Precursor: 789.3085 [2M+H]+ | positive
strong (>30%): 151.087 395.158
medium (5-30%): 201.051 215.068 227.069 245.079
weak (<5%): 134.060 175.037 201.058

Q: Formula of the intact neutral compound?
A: C20H21F3N2O3
Q: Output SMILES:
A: Cc1ccncc1CC(=O)NC1(c2cccc(OC(F)(F)F)c2)CCOCC1
Q: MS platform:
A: Bruker timsTOF Pro 2
Q: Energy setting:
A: 60 eV
Q: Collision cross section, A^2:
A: 259.1
